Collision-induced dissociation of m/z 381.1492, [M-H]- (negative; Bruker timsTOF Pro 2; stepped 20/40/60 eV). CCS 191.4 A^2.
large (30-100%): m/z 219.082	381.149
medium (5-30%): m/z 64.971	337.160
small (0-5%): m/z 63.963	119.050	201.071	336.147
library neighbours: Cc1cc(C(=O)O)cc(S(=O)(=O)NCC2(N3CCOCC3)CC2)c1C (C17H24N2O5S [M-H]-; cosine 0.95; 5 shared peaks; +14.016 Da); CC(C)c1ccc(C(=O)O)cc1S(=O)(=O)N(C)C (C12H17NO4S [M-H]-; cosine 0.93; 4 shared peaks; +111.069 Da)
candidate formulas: C18H26N2O5S (+0.6 ppm), C17H29F2O3PS (+5.7 ppm), C22H26N2S2 (+7.2 ppm); 106 CHNOPSFCl formulas within 10 ppm
formula: C18H26N2O5S
fragments: 337.160 C17H25N2O3S-, 64.971 HO2S-, 63.963 O2S-
neutral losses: CO2 (carbon dioxide) to 337.160
smiles: CC(C)c1ccc(C(=O)O)cc1S(=O)(=O)NCC1(N2CCOCC2)CC1
